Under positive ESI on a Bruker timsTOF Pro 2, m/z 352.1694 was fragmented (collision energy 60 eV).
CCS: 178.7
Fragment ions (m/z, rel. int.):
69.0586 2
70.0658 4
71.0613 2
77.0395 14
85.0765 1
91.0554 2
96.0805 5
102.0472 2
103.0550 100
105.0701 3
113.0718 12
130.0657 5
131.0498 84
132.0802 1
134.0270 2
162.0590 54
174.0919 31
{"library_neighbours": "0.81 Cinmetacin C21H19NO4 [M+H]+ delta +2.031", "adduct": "[M+H]+", "formula": "C17H25N3O3S", "fragments": "162.0590 C6H12NO2S+; 131.0498 C9H7O+; 103.0550 C8H7+", "smiles": "O=C1CC(c2ccccc2)N(CCN2CCS(=O)(=O)CC2)CCN1"}
